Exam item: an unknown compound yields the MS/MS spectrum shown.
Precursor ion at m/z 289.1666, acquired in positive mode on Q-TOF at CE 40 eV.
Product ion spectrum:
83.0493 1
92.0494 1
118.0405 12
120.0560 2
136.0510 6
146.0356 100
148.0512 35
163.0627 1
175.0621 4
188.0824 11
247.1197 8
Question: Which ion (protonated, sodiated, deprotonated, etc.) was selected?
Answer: [M+H]+
Question: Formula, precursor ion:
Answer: C15H21N4O2+
Question: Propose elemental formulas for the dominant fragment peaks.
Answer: 247.1197 C12H15N4O2+, 188.0824 C10H10N3O+, 148.0512 C7H6N3O+, 146.0356 C7H4N3O+, 118.0405 C6H4N3+
Question: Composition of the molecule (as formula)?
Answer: C15H20N4O2
Question: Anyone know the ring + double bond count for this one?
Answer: 8
Question: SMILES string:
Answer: CC(C)n1ncc2cc(C(=O)NCC3CCOC3)cnc21
